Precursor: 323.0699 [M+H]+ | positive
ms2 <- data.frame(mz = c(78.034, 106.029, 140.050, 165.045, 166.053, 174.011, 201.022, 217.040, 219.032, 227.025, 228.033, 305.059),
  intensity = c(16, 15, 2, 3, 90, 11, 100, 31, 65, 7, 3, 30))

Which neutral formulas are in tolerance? C10H10F4N6S (+0.8 ppm), C17H11ClN4O (+1.5 ppm), C16H16Cl2N2O (-4.2 ppm), C9H14F4N2O4S (+4.9 ppm); 51 CHNOPSFCl formulas within 5 ppm. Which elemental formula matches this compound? C17H11ClN4O. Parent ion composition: C17H12ClN4O+. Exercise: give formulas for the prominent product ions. 305.059 C17H10ClN4+; 201.022 C11H6ClN2+; 166.053 C11H6N2+; 106.029 C6H4NO+; 78.034 C5H4N+. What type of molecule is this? Indoles and derivatives / Pyridoindoles. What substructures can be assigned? amide; benzene ring; pyridine; indole; aryl chloride. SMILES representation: O=C(Nc1cc(Cl)cc2c1[nH]c1cnccc12)c1cccnc1. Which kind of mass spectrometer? Orbitrap ID-X. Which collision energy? NCE 60.
